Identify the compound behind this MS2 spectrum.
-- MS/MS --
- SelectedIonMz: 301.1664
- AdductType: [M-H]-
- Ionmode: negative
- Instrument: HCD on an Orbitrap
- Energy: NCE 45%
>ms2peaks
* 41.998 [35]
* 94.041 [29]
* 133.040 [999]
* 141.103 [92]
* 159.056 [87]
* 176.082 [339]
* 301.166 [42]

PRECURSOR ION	C16H21N4O2-
FRAGMENTS	176.082 C9H10N3O-; 141.103 C7H13N2O-; 133.040 C7H5N2O-
DIAGNOSTIC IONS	41.998 = cyanate
FORMULA	C16H22N4O2
GROUPS	amide; secondary amine; benzene ring; pyrrolidine; imidazole
SMILES	c1(=O)[nH]c2ccccc2n1CCNC(=O)CCC1CCNC1
